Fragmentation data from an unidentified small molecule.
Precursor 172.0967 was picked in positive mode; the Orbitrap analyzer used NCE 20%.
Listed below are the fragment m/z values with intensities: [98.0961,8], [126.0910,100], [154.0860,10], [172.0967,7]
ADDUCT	[M+H]+
NEUTRAL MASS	171.0895
PRECURSOR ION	C8H14NO3+
FRAGMENTS	154.0860 C8H12NO2+; 126.0910 C7H12NO+; 98.0961 C6H12N+
NEUTRAL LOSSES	H2O (water) to 154.0860, CH2O2 (formic acid (or H2O + CO)) to 126.0910
FORMULA	C8H13NO3
RDBE	3
GROUPS	carboxylic acid, lactam
SMILES	CC(C(=O)O)N1CCCCC1=O
